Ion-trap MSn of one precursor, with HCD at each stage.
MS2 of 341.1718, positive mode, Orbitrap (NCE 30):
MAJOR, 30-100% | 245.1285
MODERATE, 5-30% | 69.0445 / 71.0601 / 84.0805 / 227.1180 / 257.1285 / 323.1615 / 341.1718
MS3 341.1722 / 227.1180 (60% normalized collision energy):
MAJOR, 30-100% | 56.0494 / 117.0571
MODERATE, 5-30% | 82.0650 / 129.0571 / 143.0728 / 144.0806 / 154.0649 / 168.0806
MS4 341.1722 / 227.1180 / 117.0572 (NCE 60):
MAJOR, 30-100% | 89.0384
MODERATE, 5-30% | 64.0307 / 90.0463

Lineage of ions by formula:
C17H21N6O2+, minus C3H6N4O gives C14H15N2O+, minus C6H8NO gives C8H7N+
Question: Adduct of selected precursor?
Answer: [M+H]+
Question: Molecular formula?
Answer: C17H20N6O2
Question: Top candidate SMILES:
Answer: Cn1nnc(CN2CCC(c3c[nH]c4ccc(C(=O)O)cc34)CC2)n1
